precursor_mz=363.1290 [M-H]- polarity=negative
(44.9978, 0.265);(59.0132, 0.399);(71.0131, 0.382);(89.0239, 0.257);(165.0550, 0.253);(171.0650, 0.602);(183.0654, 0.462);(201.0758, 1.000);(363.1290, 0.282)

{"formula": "C15H24O10", "precursor_ion": "C15H23O10-", "fragments": "201.0758 C9H13O5-; 183.0654 C9H11O4-; 171.0650 C8H11O4-; 71.0131 C3H3O2-; 59.0132 C2H3O2-", "class": "Organic oxygen compounds > Organooxygen compounds", "smiles": "OCC1OC(OC2OCCC3C(O)C4OC4(CO)C23)C(O)C(O)C1O", "name": "Dihydrocatalpol", "instrument": "Orbitrap ID-X", "collision_energy": "merged NCE 15/20/60"}
